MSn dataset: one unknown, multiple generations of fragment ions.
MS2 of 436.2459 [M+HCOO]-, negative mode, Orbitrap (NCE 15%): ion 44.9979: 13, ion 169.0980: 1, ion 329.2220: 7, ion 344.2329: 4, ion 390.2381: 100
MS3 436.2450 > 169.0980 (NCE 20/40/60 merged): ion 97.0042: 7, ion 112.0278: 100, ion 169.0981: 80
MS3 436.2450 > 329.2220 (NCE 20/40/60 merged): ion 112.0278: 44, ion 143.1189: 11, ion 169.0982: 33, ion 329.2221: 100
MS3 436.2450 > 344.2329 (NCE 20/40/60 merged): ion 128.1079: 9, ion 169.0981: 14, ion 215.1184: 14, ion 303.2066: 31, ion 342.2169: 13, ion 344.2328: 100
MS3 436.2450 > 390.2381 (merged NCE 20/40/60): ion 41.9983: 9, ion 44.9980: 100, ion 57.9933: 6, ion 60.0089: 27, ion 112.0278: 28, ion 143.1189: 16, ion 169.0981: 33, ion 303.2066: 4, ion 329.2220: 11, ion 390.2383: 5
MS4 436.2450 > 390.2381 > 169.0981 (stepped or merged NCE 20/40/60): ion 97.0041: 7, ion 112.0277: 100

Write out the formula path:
C22H34N3O6- -(C14H21NO4)-> C8H13N2O2-
C22H34N3O6- -(C2H5NO4)-> C20H29N2O2-
C22H34N3O6- -(C2H4O4)-> C20H30N3O2-
C22H34N3O6- -(CH2O2)-> C21H32N3O4- -(C13H19NO2)-> C8H13N2O2-
{"formula": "C21H33N3O4", "class": "Hybrid peptides", "smiles": "CNC(=O)C(NC(=O)C(CCCc1ccccc1)C(C)N(O)C=O)C(C)(C)C"}
